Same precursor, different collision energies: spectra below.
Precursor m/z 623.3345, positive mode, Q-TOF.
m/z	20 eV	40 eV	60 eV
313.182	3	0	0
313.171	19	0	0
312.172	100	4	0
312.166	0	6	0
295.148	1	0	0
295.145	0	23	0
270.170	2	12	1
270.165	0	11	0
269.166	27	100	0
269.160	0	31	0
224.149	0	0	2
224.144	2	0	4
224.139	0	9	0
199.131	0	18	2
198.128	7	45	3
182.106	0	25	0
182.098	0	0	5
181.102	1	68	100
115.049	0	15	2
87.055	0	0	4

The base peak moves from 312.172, C18H22N3O2+, at the lowest energy to 181.102, C14H13+, at the highest.
Adduct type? [2M+H]+. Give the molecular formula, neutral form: C18H21N3O2. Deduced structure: O=C(NCc1cccc(-c2cccc(C)c2)c1)C(C)NC(N)=O.
